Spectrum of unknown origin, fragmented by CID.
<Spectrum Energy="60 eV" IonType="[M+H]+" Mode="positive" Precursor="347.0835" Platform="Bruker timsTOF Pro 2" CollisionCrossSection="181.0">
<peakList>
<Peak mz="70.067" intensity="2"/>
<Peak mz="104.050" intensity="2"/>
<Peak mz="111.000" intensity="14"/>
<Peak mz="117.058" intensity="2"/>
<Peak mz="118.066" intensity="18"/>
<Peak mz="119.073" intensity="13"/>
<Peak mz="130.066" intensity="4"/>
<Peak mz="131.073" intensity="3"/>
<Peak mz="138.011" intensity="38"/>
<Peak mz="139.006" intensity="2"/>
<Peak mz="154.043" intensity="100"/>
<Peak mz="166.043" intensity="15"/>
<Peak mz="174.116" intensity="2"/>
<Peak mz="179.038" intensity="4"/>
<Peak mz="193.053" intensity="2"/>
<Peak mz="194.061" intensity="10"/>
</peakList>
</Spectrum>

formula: C14H19ClN2O4S
smiles: O=C(O)CS(=O)(=O)CCN1CCN(c2ccc(Cl)cc2)CC1
